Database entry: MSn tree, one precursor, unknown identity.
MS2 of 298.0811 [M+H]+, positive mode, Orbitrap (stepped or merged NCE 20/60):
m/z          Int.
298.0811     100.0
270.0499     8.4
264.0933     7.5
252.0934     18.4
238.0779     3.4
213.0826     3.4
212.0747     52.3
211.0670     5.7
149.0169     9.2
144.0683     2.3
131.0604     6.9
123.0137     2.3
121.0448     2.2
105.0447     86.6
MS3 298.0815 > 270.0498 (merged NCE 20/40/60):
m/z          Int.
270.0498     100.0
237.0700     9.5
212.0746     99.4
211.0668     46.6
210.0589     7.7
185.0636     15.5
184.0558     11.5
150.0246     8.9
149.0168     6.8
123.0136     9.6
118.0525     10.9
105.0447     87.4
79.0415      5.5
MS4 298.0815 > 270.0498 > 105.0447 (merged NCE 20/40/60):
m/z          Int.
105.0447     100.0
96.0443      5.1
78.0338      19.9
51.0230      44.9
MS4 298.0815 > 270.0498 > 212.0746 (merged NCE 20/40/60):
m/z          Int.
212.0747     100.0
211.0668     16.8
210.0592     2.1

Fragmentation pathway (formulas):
C16H13FN3S+ -(C2H4)-> C14H9FN3S+
1. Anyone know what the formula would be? C16H12FN3S
2. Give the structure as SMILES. c1cc(-c2c(-c3ccc(F)cc3)nc3n2CCS3)ccn1
